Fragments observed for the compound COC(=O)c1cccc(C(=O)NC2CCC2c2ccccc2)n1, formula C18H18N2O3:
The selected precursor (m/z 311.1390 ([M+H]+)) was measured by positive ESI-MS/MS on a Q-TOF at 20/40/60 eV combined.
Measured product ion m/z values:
MINOR: m/z 147.055; 128.062; 77.039
MODERATE: m/z 311.139; 207.077; 181.061; 164.035; 136.040; 129.070; 116.062; 115.055; 105.070; 103.055
MAJOR: m/z 131.086; 91.055
